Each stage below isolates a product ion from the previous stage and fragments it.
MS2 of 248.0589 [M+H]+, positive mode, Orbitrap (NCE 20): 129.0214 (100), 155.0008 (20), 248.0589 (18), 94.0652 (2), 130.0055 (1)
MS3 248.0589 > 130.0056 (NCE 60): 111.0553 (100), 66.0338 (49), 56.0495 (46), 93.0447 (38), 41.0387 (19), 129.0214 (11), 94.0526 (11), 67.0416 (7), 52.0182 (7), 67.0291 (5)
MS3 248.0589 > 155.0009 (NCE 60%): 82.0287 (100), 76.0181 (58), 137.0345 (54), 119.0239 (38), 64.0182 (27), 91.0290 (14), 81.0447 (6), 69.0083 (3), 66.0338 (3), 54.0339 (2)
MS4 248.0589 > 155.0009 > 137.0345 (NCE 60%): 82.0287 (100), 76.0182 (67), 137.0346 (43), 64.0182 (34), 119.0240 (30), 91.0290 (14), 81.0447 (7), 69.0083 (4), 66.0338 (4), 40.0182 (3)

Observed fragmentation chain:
C12H11ClN3O+ -(C6H7N)-> C6H4ClN2O+
- What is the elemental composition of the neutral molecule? C12H10ClN3O
- Chemical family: Halopyridines
- Resolved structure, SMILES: O=C(Nc1ccccc1)Nc1ccnc(Cl)c1
- Compound: Forchlorfenuron
